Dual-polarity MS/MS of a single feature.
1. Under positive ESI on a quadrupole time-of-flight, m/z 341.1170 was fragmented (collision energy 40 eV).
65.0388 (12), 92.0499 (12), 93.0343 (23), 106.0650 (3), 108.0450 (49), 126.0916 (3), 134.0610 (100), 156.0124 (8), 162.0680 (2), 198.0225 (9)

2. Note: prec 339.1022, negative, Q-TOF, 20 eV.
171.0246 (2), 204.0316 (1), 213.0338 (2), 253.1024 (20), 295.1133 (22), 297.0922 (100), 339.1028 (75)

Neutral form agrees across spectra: 340.1097 from 341.1170 as [M+H]+; 340.1095 from 339.1022 as [M-H]-.
Composition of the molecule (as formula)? C15H20N2O5S. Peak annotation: from the [M+H]+ precursor, 134.0610 C8H8NO+; 108.0450 C6H6NO+; 93.0343 C6H5O+; 92.0499 C6H6N+; 65.0388 C5H5+. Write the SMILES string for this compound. CC(=O)Nc1ccc(S(=O)(=O)N2CCCC2CCC(=O)O)cc1.
